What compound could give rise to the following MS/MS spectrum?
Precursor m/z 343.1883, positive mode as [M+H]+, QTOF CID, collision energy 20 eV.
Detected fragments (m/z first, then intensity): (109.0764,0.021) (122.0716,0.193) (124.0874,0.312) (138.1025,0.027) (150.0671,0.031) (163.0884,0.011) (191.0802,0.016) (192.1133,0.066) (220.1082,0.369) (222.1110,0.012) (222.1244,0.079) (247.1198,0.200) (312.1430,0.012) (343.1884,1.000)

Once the [M+H]+ adduct is accounted for, M = 343.1883 - 1.0073 = 342.1810 Da.
Mass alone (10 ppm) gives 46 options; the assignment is C17H22N6O2, error +1.8 ppm, RDBE 10.
Interpreting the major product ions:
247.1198 C12H15N4O2+, loss of C5H8N2
222.1244 C11H16N3O2+, loss of C6H7N3
220.1082 C11H14N3O2+, loss of C6H9N3
192.1133 C10H14N3O+, loss of C7H9N3O
150.0671 C7H8N3O+, loss of C10H15N3O
124.0874 C6H10N3+, loss of C11H13N3O2
122.0716 C6H8N3+, loss of C11H15N3O2
Assign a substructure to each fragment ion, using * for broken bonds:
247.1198 *C1C(C(=O)N2CCn3cncc3C2)CC(=O)N1C
222.1244 *C(=O)C1CC(=O)N(C)C1c1cnn(C)c1C
220.1082 *C(=O)C1CC(=O)N(C)C1c1cnn(C)c1C
192.1133 *C1CC(=O)N(C)C1c1cnn(C)c1C
The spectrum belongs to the C17H22N6O2 compound Cc1c(C2C(C(=O)N3CCn4cncc4C3)CC(=O)N2C)cnn1C.
